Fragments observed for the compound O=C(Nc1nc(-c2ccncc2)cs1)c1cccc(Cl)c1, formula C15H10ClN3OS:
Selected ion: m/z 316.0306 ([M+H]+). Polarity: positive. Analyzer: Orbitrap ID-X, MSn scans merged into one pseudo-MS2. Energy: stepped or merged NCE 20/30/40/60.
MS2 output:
316.030;100.0 (C15H11ClN3OS+), 138.994;62.2 (C7H4ClO+), 179.027;19.7, 177.036;18.7 (C8H7N3S+), 151.032;14.2, 176.028;11.7 (C8H6N3S+), 139.006;8.6, 105.045;8.5
